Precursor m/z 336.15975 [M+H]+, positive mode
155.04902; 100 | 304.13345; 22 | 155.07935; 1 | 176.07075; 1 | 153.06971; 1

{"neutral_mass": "335.1521", "candidate_formulas": "C21H21NO3 (+1.0 ppm), C14H27ClN3O2P (-1.4 ppm), C13H22F5NO3 (+1.5 ppm), C11H19F2N7O3 (+2.2 ppm); 22 CHNOPSFCl formulas within 5 ppm", "formula": "C21H21NO3", "smiles": "COc1cccc(C(CNC(=O)c2cccc3ccccc23)OC)c1", "instrument": "Orbitrap ID-X", "collision_energy": "20% (normalized)"}
